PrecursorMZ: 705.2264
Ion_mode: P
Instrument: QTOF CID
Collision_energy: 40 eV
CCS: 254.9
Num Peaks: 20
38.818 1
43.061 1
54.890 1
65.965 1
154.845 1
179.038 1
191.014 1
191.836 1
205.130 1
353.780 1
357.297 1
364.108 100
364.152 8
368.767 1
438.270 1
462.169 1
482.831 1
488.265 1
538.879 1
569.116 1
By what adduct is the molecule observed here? [2M+Na]+. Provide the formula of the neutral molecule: C18H19N3O2S. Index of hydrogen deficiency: 11. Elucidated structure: Cc1ccc(-c2nnc(SC3CCOC3)n2Cc2ccco2)cc1.
